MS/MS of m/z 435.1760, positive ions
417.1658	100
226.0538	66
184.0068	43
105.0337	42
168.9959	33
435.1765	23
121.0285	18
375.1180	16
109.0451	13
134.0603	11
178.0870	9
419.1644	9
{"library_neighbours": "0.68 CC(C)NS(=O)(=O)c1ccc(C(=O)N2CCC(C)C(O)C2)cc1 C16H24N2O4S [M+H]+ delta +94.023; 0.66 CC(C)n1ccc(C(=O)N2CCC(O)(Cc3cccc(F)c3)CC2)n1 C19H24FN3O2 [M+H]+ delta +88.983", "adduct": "[M+H]+", "formula": "C22H27FN2O4S", "fragments": "417.1658 C22H26FN2O3S+; 184.0068 C7H6NO3S+; 105.0337 C7H5O+", "neutral_losses": "H2O (water) to 417.1658", "groups": "amide, alcohol, sulfonamide, benzene ring, piperidine, aryl fluoride", "name": "3-{4-[(2-fluorophenyl)methyl]-4-hydroxypiperidine-1-carbonyl}-N-(propan-2-yl)benzene-1-sulfonamide", "smiles": "CC(C)NS(=O)(=O)c1cccc(C(=O)N2CCC(O)(Cc3ccccc3F)CC2)c1", "instrument": "Bruker timsTOF Pro 2", "collision_energy": "stepped 20/40/60 eV", "ccs": "208.4"}
